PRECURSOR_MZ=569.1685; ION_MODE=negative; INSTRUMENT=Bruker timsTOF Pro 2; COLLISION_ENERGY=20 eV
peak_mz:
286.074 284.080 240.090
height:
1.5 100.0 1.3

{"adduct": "[2M-H]-", "formula": "C12H16ClN3O3", "fragments": "284.080 C12H15ClN3O3-"}
